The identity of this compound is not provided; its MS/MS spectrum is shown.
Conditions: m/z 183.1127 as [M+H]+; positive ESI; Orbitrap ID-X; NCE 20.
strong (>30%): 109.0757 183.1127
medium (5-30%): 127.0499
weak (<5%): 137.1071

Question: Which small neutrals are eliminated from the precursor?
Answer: CH2O2 (formic acid (or H2O + CO)) to 137.1071
Question: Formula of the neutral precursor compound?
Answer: C9H14N2O2
Question: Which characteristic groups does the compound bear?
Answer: carboxylic acid; pyrazole
Question: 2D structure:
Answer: Cc1n[nH]c(C)c1CC(C)C(=O)O
Question: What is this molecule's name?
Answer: 3-(3,5-dimethyl-1H-pyrazol-4-yl)-2-methylpropanoic acid
